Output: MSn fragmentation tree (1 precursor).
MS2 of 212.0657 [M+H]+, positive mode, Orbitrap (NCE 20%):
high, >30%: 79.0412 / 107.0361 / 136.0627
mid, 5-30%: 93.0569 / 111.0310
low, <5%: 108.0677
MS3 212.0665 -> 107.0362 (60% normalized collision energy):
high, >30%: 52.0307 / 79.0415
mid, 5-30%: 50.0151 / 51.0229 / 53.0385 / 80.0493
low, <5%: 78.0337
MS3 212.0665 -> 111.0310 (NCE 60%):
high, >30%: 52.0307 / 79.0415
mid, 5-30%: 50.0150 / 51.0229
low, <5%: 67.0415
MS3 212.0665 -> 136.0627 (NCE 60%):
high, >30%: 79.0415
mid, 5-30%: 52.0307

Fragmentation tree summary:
C8H10N3O4+ -(C2H5N2O3)-> C6H5NO+
C8H10N3O4+ -(CH2NO3)-> C7H8N2O+
{"formula": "C8H9N3O4", "class": "Organoheterocyclic compounds > Pyridines and derivatives > Pyridinecarboxylic acids and derivatives", "smiles": "O=C(NCCO[N+](=O)[O-])c1cccnc1", "name": "Nicorandil"}
